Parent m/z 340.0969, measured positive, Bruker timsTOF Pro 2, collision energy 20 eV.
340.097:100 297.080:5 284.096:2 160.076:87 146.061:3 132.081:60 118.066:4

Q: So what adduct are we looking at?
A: [M+H]+
Q: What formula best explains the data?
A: C17H14ClN5O
Q: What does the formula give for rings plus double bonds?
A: 13
Q: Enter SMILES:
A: O=C(Cn1nnc(-c2ccccc2Cl)n1)N1CCc2ccccc21
Q: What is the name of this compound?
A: 2-[5-(2-chlorophenyl)-2H-1,2,3,4-tetrazol-2-yl]-1-(2,3-dihydro-1H-indol-1-yl)ethan-1-one
